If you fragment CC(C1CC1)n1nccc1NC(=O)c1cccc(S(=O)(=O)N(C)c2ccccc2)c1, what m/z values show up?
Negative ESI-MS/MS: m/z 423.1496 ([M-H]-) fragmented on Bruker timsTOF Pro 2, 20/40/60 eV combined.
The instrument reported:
253.123=100;423.149=81 C22H23N4O3S-;185.060=8;108.020=6 C4H2N3O-;184.051=3 C10H6N3O-
CCS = 200.8
